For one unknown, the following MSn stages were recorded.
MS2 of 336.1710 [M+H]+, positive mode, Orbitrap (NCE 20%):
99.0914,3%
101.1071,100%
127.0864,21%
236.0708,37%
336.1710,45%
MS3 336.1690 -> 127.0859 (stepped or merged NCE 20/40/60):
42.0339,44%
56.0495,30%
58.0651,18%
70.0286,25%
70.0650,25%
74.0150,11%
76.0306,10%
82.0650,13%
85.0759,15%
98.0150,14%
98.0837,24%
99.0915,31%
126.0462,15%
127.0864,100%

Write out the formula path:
C20H22N3O2+ -(C14H11NO)-> C6H11N2O+
{"formula": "C20H21N3O2", "smiles": "CN1CCN(C(=O)c2cc3cc(Oc4ccccc4)ccc3[nH]2)CC1"}
